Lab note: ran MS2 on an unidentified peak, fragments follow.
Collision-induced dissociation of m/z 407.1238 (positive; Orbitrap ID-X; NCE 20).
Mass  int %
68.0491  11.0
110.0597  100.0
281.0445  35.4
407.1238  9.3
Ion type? [M+H]+
Which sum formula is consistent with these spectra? C20H20F2N2O3S
Structure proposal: Cc1noc(C)c1CNC(c1cccc(S(C)(=O)=O)c1)c1cc(F)ccc1F
